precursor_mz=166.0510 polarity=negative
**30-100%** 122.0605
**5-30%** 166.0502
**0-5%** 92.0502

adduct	[M-H]-
formula	C8H9NO3
fragments	122.0605 C7H8NO-
neutral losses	CO2 (carbon dioxide) to 122.0605
smiles	Cc1ccn(CC(=O)O)c(=O)c1
instrument	Orbitrap ID-X
collision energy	NCE 15
